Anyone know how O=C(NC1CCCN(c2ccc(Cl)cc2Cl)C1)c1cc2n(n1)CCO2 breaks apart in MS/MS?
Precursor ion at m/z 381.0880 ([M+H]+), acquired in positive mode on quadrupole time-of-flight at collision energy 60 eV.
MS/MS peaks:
137.0352 = 43% C6H5N2O2+
144.9612 = 20% C6H3Cl2+
151.0187 = 10%
164.0269 = 18% C9H7ClN+
171.9721 = 100% C7H4Cl2N+
173.9879 = 31% C7H6Cl2N+
185.9876 = 29% C8H6Cl2N+
186.9952 = 13%
192.0583 = 12% C11H11ClN+
200.0035 = 21% C9H8Cl2N+
228.0347 = 33% C11H12Cl2N+
Collision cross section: 187.6
